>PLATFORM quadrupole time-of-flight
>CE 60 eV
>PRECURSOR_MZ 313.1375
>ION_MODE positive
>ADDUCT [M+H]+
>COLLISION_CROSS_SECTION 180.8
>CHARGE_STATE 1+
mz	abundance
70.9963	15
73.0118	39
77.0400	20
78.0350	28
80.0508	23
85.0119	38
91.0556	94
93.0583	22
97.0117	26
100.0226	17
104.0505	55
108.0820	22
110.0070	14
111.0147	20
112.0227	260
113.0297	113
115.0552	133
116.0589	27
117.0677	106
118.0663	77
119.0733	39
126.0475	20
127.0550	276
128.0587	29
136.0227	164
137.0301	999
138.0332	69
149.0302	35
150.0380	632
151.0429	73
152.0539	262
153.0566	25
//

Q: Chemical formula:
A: C18H20N2OS
Q: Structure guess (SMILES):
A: Cc1cnc(C(NC(=O)C2CC2c2ccccc2)C2CC2)s1
